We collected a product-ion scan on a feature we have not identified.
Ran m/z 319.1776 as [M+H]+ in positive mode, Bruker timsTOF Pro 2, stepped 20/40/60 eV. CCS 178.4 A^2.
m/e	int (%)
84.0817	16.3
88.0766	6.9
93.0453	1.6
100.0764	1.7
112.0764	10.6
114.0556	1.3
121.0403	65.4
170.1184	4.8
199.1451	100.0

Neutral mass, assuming [M+H]+: 319.1776 - 1.0073 = 318.1703 Da.
25 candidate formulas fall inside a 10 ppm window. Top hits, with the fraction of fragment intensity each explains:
C13H23FN4O4 0.0 ppm, 100%
C9H22N10OS +1.4 ppm, 100%
C16H22N4O3 +3.6 ppm, 100%
Fragment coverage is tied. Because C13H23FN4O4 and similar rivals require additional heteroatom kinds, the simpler C16H22N4O3 is chosen (+3.6 ppm; RDBE 8).
What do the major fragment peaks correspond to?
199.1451 C10H19N2O2+, loss of C6H4N2O
170.1184 C9H16NO2+, loss of C7H7N3O
121.0403 C6H5N2O+, loss of C10H18N2O2
112.0764 C6H10NO+, loss of C10H13N3O2
88.0766 C4H10NO+, loss of C12H13N3O2
84.0817 C5H10N+, loss of C11H13N3O3; tetrahydropyridinium (piperidine type)
For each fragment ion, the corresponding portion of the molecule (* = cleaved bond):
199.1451 *N1CCCC(C(=O)N2CCOCC2)C1
121.0403 *C(=O)Nc1ccncc1
88.0766 *N1CCOCC1
84.0817 *C1CCCN(*)C1
The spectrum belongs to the C16H22N4O3 compound O=C(Nc1ccncc1)N1CCCC(C(=O)N2CCOCC2)C1.
